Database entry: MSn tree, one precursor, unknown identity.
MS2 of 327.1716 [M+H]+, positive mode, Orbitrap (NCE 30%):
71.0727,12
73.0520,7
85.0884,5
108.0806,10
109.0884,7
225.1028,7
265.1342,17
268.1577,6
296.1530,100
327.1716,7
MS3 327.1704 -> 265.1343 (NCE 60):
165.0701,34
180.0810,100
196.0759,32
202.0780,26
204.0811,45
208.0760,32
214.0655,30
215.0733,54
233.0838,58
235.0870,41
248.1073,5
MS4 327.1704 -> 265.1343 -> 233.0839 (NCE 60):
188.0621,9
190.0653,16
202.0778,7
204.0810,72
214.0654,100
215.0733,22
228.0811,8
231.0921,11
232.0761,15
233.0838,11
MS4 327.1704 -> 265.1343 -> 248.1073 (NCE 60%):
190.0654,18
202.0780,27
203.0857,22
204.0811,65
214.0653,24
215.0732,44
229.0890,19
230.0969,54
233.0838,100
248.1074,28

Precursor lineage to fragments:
C19H23N2O3+ -(C2H6O2)-> C17H17N2O+ -(CH6N)-> C16H11NO+
C19H23N2O3+ -(C2H6O2)-> C17H17N2O+ -(H3N)-> C17H14NO+
formula: C19H22N2O3
smiles: CCC1=NC2CC3(C(=O)N(OC)c4ccccc43)C3CC1C2CO3
name: Humantenmine
main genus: Gelsemium
